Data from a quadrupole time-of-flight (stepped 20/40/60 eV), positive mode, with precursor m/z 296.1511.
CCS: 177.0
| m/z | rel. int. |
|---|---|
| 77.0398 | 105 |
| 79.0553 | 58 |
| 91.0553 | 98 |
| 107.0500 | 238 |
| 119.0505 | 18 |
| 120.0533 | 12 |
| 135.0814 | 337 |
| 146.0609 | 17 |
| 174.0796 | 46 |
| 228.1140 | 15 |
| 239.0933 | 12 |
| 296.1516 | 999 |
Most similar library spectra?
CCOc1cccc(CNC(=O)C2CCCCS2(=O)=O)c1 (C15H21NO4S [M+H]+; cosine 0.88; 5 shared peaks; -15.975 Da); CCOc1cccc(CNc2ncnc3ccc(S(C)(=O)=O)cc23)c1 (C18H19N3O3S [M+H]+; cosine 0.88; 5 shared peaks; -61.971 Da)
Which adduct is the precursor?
[M+H]+
Formula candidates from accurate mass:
C13H26FNOS2 (-0.5 ppm), C16H17N5O (+1.7 ppm), C15H22ClN3O (-4.5 ppm), C11H23FN3O3P (-7.7 ppm); 20 CHNOPSFCl formulas within 10 ppm
Formula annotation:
C16H17N5O
SMILES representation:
CCOc1cccc(CNc2cncc(-n3cccn3)n2)c1
Chemical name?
N-[(3-ethoxyphenyl)methyl]-6-(1H-pyrazol-1-yl)pyrazin-2-amine
